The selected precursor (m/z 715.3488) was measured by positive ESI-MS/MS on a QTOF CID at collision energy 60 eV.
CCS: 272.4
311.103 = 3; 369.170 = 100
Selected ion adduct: [2M+Na]+
Molecule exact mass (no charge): 346.1794
Elemental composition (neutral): C21H22N4O
